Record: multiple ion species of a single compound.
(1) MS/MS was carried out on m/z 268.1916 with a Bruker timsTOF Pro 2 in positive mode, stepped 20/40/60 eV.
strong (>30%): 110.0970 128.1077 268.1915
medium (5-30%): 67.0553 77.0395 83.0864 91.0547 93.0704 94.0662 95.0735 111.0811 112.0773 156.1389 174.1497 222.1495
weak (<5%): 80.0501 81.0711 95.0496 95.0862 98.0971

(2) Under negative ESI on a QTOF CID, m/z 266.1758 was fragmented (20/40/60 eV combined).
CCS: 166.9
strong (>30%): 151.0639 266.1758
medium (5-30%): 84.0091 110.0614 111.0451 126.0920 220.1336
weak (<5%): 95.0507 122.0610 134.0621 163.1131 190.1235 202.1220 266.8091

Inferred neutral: 267.1843 from 268.1916 as [M+H]+; 267.1831 from 266.1758 as [M-H]-
Question: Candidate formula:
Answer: C15H25NO3
Question: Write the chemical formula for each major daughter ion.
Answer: from the [M+H]+ precursor, 174.1497 C9H20NO2+, 156.1389 C9H18NO+, 128.1077 C7H14NO+, 111.0811 C7H11O+, 110.0970 C7H12N+
Question: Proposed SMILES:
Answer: CCOC1CC(CO)(NC(=O)C2CC=CC2)C1(C)C
